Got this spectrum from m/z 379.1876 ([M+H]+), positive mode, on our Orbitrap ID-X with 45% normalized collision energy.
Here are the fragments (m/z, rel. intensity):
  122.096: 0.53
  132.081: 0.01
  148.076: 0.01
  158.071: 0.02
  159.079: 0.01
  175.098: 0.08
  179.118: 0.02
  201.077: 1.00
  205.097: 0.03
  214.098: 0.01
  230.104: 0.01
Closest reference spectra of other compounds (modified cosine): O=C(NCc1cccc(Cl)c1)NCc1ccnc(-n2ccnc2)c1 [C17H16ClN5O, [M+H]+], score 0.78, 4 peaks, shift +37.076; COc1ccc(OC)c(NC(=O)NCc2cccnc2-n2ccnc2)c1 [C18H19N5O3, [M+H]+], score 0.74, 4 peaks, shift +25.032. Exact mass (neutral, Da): 378.1804. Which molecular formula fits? C20H22N6O2. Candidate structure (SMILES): Cc1cccc(C)c1NC(=O)CNC(=O)NCc1ccnc(-n2ccnc2)c1.
